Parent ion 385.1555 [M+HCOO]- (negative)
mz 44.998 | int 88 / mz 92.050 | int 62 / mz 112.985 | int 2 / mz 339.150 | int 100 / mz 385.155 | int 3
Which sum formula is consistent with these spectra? C15H24N4O3S. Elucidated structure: C1CC(CNC(=O)Nc2ccccc2)CCN1S(=O)(=O)N(C)C. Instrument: Orbitrap ID-X. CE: 20% (normalized).
